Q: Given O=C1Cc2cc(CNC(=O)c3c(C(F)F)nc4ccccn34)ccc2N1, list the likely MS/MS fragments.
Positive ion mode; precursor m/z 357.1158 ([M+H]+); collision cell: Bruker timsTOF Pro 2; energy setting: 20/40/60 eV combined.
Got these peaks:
91.0543 10 C7H7+
118.0653 38 C8H8N+
144.0558 8 C8H6N3+
146.0604 72 C9H8NO+
149.0513 27 C8H6FN2+
172.0508 40 C9H6N3O+
212.0633 58 C9H8F2N3O+
357.1163 100 C18H15F2N4O2+
Collision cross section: 187.2
